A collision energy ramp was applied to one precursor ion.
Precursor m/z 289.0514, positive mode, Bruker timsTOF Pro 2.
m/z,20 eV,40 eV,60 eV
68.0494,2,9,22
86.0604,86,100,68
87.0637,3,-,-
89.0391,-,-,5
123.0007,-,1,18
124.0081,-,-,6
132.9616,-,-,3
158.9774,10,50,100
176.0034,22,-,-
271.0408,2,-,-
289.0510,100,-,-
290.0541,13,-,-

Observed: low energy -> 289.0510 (C12H15Cl2N2O2+) base peak; high energy -> 158.9774 (C7H5Cl2+) base peak.
Q: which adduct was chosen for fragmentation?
[M+H]+
Fragment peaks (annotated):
176.0034 C7H8Cl2N+, 158.9774 C7H5Cl2+, 123.0007 C7H4Cl+, 86.0604 C4H8NO+, 68.0494 C4H6N+
Which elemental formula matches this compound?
C12H14Cl2N2O2
2D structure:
O=C(NCc1c(Cl)cccc1Cl)C1CC(O)CN1
